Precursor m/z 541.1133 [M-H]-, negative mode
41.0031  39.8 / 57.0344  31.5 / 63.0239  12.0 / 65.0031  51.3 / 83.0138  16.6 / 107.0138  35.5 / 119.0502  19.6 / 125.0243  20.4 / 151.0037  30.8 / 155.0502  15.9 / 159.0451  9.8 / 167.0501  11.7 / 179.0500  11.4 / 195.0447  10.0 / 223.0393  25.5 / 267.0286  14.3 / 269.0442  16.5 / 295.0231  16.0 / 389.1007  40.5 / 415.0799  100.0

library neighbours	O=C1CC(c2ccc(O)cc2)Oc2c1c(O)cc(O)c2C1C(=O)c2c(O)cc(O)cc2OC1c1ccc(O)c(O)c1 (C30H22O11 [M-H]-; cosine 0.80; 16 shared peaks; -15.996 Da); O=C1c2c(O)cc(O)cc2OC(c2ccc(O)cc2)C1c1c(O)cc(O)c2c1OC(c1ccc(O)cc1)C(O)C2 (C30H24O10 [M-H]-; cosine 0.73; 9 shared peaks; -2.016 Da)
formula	C30H22O10
np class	Shikimates and Phenylpropanoids; Flavonoids; Flavanones
smiles	O=C1CC(c2ccc(O)cc2)Oc2c1c(O)cc(O)c2C1C(=O)c2c(O)cc(O)cc2OC1c1ccc(O)cc1
instrument	Orbitrap ID-X, MSn scans merged into one pseudo-MS2
collision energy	NCE 20/30/40/60 merged
